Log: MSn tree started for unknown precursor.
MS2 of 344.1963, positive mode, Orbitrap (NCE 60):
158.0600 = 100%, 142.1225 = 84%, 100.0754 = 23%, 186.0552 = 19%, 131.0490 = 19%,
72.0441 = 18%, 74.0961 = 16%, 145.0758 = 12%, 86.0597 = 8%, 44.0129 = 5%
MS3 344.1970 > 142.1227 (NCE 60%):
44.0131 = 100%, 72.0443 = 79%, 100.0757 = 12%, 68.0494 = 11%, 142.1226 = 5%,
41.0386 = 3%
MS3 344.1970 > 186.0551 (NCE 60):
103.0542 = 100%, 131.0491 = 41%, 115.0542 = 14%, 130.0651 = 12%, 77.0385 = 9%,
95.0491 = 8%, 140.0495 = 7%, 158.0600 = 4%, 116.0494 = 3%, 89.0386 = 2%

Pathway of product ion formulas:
C19H26N3O3+ -(C11H10N2O2)-> C8H16NO+
C19H26N3O3+ -(C8H18N2O)-> C11H8NO2+
Q: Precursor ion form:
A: [M+H]+
Q: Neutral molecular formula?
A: C19H25N3O3
Q: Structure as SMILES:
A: CCN(CC)C(=O)CCCNC(=O)Cc1cc2ccccc2c(=O)[nH]1
